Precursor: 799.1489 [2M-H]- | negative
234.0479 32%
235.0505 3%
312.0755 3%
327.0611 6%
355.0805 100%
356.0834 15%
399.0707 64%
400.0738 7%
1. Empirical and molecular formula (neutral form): C19H11F3N4O3
2. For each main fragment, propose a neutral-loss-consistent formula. 399.0707 C19H10F3N4O3-
3. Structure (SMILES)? O=c1nc2c3cc(F)c(F)cc3nc(CCC(=O)O)n2nc1-c1ccc(F)cc1
4. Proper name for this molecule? 3-[9,10-difluoro-3-(4-fluorophenyl)-2-oxo-2H-[1,2,4]triazino[2,3-c]quinazolin-6-yl]propanoic acid
5. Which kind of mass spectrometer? Bruker timsTOF Pro 2
6. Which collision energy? 40 eV
7. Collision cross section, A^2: 245.7
